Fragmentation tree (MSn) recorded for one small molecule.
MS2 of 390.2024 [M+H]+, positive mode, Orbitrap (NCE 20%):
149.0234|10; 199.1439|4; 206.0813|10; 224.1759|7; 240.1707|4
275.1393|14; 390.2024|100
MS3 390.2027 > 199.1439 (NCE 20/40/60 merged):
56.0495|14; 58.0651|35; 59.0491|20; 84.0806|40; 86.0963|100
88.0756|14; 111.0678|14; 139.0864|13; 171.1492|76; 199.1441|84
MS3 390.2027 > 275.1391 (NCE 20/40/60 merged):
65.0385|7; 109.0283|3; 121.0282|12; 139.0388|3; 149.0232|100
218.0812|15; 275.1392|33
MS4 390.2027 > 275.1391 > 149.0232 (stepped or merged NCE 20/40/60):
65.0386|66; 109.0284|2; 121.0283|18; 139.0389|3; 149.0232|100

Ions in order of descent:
C20H28N3O5+ -(C10H9NO3)-> C10H19N2O2+
C20H28N3O5+ -(C5H9NO2)-> C15H19N2O3+ -(C7H14N2)-> C8H5O3+
What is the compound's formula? C20H27N3O5. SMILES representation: c12cc(C(=O)N3CCCN(C4CCN(CCOC)C4=O)CC3)ccc1OCO2. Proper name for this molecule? 3-[4-(2H-1,3-BENZODIOXOLE-5-CARBONYL)-1,4-DIAZEPAN-1-YL]-1-(2-METHOXYETHYL)PYRROLIDIN-2-ONE.
